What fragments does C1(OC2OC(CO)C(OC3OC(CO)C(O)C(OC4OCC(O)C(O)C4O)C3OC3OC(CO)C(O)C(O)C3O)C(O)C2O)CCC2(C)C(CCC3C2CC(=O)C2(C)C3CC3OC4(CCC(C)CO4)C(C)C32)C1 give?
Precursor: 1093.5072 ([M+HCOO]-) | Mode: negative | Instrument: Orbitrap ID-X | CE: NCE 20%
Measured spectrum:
87.0083 43 C3H3O3-
113.0238 43 C5H5O3-
143.0342 100
